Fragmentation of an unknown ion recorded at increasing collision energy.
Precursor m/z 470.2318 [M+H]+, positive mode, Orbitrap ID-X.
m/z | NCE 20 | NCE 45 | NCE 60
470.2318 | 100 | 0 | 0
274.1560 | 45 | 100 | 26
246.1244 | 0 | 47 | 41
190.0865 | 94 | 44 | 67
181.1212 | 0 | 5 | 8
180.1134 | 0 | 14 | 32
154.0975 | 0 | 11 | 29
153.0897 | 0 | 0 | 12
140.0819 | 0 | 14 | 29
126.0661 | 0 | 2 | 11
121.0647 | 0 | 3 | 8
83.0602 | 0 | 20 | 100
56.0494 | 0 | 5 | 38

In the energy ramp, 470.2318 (C25H33ClN5O2+) starts as the base peak and 83.0602 (C4H7N2+) ends as it.
Q: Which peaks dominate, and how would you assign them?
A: 246.1244 C13H16N3O2+, 180.1134 C9H14N3O+, 154.0975 C7H12N3O+, 140.0819 C6H10N3O+, 126.0661 C5H8N3O+, 83.0602 C4H7N2+, 56.0494 C3H6N+
Q: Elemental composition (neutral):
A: C25H32ClN5O2
Q: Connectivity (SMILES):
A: C(CN1CCN(c2cccc(Cl)c2)CC1)Cn1nc(CC)n(CCOc2ccccc2)c1=O
Q: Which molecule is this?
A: nefazodone
